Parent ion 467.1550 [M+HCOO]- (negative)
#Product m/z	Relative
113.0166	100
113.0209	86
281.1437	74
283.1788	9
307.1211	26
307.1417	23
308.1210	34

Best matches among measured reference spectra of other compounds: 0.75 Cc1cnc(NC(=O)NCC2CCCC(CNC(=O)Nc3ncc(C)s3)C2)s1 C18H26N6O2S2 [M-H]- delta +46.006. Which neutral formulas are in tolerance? C26H22N4S (+0.7 ppm), C13H21F3N10OS (-1.1 ppm), C18H26N6O2S2 (+2.2 ppm), C13H26F3N4O6P (+6.1 ppm), C15H32FO8PS (+6.7 ppm); 192 CHNOPSFCl formulas within 10 ppm. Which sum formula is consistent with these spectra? C18H26N6O2S2. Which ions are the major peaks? 281.1437 C13H21N4OS-, 113.0166 C4H5N2S-. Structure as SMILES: Cc1csc(NC(=O)NCC2CCCC(CNC(=O)Nc3nc(C)cs3)C2)n1. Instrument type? Bruker timsTOF Pro 2. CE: 40 eV. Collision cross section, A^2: 219.1.
